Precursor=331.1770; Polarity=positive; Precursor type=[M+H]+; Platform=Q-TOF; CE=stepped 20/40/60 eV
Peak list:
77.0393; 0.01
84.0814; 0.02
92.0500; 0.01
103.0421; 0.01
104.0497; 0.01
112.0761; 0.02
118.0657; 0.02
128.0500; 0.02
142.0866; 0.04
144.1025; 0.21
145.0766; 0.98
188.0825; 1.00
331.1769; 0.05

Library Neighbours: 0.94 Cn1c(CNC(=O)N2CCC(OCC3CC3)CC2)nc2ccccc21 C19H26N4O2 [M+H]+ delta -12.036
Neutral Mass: 330.1692
Formula: C17H22N4O3
Fragments: 188.0825 C10H10N3O+, 145.0766 C9H9N2+, 144.1025 C7H14NO2+, 142.0866 C7H12NO2+
Smiles: COC(=O)C1CCCN(C(=O)NCc2nc3ccccc3n2C)C1
